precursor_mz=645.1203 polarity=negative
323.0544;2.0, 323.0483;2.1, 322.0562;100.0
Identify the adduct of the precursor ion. [2M-H]-. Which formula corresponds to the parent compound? C15H14FNO4S. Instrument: Bruker timsTOF Pro 2. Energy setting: 20 eV. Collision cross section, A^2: 228.8.
